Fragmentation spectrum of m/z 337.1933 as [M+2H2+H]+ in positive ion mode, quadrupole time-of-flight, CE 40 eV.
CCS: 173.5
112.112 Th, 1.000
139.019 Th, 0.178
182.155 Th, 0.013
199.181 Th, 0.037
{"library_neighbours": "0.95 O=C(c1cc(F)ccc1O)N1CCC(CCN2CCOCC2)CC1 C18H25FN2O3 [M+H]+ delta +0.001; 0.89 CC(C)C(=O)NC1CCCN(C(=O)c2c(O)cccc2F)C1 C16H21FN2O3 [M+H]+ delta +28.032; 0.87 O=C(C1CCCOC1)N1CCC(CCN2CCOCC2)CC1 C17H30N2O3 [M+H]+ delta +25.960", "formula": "C18H24N2O2S", "fragments": "112.112 C7H14N+", "groups": "tertiary amine, sulfonamide, benzene ring, piperidine", "smiles": "CC(c1ccc2ccccc2c1)N1CCC(NS(C)(=O)=O)CC1"}
